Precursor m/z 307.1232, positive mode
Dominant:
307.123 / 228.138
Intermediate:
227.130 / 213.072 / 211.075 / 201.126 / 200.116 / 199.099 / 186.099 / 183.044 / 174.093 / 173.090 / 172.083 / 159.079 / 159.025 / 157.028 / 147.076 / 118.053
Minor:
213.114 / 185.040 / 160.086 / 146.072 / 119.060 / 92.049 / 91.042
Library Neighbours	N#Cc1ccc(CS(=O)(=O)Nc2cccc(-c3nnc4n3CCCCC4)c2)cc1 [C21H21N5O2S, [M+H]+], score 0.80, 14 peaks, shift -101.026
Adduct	[M+H]+
Formula	C14H18N4O2S
Precursor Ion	C14H19N4O2S+
Fragments	228.138 C13H16N4+; 227.130 C13H15N4+; 199.099 C11H11N4+
Rdbe	8
Name	N-(3-{5H,6H,7H,8H,9H-[1,2,4]triazolo[4,3-a]azepin-3-yl}phenyl)methanesulfonamide
Smiles	CS(=O)(=O)Nc1cccc(-c2nnc3n2CCCCC3)c1
Instrument	Bruker timsTOF Pro 2
Collision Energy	20/40/60 eV combined
Ccs	170.8
